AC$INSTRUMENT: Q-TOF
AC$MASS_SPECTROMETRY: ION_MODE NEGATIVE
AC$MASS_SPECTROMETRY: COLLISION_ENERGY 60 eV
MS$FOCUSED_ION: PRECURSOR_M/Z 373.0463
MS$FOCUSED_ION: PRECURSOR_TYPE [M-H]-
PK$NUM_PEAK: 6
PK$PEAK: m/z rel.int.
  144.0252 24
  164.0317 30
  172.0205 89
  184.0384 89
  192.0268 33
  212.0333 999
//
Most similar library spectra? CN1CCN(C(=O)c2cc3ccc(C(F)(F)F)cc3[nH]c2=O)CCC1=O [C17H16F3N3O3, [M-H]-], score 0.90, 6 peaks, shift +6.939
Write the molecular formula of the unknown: C15H13F3N2O4S
The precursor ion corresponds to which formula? C15H12F3N2O4S-
Assigned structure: O=C(c1cc2ccc(C(F)(F)F)cc2[nH]c1=O)N1CCS(=O)(=O)CC1
